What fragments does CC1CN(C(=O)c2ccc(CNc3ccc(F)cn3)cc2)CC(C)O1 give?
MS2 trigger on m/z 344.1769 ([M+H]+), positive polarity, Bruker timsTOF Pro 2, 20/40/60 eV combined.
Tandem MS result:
over 30%: 91.055 [C7H7+]; 229.078 [C13H10FN2O+]; 344.177 [C19H23FN3O2+] | 5 to 30%: 89.039; 90.047; 96.025 [C5H3FN+]; 118.042; 201.083 [C12H10FN2+]; 204.139; 232.134 [C14H18NO2+] | up to 5%: 105.034 [C7H5O+]; 105.058; 114.092 [C6H12NO+]; 125.051 [C6H6FN2+]; 186.060; 200.075 [C12H9FN2+]
